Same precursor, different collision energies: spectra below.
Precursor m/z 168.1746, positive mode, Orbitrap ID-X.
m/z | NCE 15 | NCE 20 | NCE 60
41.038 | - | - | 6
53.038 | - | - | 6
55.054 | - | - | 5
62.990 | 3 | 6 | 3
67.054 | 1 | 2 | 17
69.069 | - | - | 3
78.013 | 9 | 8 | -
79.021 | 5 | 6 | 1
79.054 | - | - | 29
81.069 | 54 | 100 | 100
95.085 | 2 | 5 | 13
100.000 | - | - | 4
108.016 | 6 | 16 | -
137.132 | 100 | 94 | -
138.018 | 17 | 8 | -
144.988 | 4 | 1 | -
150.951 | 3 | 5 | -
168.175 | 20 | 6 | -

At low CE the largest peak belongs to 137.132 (C10H17+); by high CE, 81.069 (C6H9+) is largest.
{"adduct": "[M+H]+", "fragments": "137.132 C10H17+, 95.085 C7H11+, 81.069 C6H9+, 79.054 C6H7+, 67.054 C5H7+", "formula": "C11H21N", "class": "Prenol lipids / Monoterpenoids", "smiles": "CNC1(C)C2CCC(C2)C1(C)C", "name": "N,2,3,3-tetramethylbicyclo[2.2.1]heptan-2-amine"}
